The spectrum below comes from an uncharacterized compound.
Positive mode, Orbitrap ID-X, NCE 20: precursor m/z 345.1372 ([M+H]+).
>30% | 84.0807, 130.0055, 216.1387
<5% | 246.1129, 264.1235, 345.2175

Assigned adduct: [M+H]+. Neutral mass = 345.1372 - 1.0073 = 344.1299 Da.
Accurate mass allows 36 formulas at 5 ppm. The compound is C19H21ClN2O2 (+2.2 ppm, 10 rings plus double bonds).
Major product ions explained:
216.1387 C14H18NO+, loss of C5H4ClNO
130.0055 C5H5ClNO+, loss of C14H17NO
84.0807 C5H10N+, loss of C14H12ClNO2; tetrahydropyridinium (piperidine type)
Pieces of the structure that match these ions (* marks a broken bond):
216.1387 *C1CCN(C(=O)CCc2ccccc2)CC1
130.0055 *Oc1ccncc1Cl
84.0807 *C1CCN(*)CC1
Note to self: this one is O=C(CCc1ccccc1)N1CCC(Oc2ccncc2Cl)CC1, C19H21ClN2O2.
